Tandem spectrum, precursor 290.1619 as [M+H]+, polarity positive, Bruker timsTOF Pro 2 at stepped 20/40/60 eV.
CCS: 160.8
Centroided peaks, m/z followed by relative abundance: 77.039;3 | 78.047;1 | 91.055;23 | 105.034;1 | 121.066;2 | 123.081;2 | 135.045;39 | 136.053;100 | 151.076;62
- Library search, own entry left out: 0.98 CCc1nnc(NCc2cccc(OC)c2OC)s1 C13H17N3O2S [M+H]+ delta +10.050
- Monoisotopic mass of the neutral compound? 289.1539
- Which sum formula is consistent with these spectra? C14H19N5O2
- Major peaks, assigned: 151.076 C9H11O2+, 135.045 C8H7O2+, 91.055 C7H7+
- Is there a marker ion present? 91.055 = benzyl/tropylium, 77.039 = phenyl
- Please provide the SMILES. COc1cccc(Cn2nnnc2N(C)C2CC2)c1OC
